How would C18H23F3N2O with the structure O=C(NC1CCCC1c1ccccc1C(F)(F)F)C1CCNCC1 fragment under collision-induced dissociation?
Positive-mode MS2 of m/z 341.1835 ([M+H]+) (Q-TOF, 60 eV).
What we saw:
strong (>30%): 159.042 84.080 94.065 112.076
medium (5-30%): 153.070 77.038 109.045 173.076 93.058 67.054 68.049 152.062
weak (<5%): 82.065 84.044 128.062 165.051 69.033 129.070 185.057 78.034
